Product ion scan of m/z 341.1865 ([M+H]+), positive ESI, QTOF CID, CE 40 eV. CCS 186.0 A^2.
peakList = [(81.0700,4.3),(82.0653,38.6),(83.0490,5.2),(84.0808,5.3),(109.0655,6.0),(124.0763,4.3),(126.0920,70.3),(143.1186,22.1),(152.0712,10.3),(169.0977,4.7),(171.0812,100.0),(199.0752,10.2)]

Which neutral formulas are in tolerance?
C20H24N2O3 (+1.6 ppm), C18H29O4P (-3.3 ppm), C17H28ClF3O (+3.4 ppm), C8H21F5N8O (+9.9 ppm); 42 CHNOPSFCl formulas within 10 ppm
Chemical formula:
C20H24N2O3
Annotated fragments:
199.0752 C13H11O2+; 171.0812 C12H11O+; 152.0712 C8H10NO2+; 143.1186 C7H15N2O+; 126.0920 C7H12NO+; 109.0655 C7H9O+; 84.0808 C5H10N+; 82.0653 C5H8N+
Rings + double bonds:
10
Substructures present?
amide; benzene ring; piperidine; furan
Predicted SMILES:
NC(=O)CC1CCN(C(=O)Cc2coc3cc4c(cc23)CCC4)CC1
